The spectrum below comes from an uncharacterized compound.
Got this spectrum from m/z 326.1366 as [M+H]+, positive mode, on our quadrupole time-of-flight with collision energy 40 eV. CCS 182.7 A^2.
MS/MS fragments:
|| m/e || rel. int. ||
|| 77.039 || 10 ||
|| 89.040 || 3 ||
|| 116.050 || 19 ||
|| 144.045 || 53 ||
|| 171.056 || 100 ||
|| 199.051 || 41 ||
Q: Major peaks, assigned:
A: 199.051 C11H7N2O2+, 171.056 C10H7N2O+, 77.039 C6H5+
Q: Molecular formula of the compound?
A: C15H15N7O2
Q: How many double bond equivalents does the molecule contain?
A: 12
Q: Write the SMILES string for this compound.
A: CC(NC(=O)c1cnc(Oc2ccccc2)cn1)c1nnnn1C
